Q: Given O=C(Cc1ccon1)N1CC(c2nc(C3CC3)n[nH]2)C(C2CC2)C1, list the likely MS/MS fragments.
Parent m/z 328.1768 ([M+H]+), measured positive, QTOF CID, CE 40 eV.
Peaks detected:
LARGE:
190.134 [C11H16N3+]	219.161 [C12H19N4+]
MEDIUM:
110.072 [C5H8N3+]	110.024 [C5H4NO2+]	110.097 [C7H12N+]	148.087 [C8H10N3+]	136.087 [C7H10N3+]	176.119 [C10H14N3+]
